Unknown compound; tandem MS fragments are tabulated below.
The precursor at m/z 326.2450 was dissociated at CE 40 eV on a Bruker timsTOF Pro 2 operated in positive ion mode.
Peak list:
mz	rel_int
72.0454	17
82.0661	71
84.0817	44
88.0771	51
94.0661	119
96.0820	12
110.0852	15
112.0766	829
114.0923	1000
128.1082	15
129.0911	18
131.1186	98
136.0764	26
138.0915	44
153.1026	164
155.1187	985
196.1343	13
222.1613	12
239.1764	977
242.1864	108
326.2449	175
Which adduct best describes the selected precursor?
[M+H]+
Identify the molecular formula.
C17H31N3O3
Q: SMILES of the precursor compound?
CC(C)(C)C(=O)N1CCC(C(=O)NCCN2CCOCC2)CC1
Name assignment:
1-(2,2-dimethylpropanoyl)-N-[2-(morpholin-4-yl)ethyl]piperidine-4-carboxamide
